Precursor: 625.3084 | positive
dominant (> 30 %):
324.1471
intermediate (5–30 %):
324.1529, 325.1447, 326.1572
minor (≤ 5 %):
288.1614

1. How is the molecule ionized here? [2M+Na]+
2. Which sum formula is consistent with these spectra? C17H20FN3O
3. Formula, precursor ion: C34H40F2N6NaO2+
4. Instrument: Bruker timsTOF Pro 2
5. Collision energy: 20 eV
6. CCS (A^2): 249.4
